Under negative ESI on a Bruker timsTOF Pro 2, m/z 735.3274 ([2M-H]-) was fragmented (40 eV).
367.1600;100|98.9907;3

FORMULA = C20H24N4OS
RDBE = 11
SMILES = C12CC3CC(C1)CN(C(=O)c1ccc(CSc4nnc[nH]4)cc1)C(C3)C2
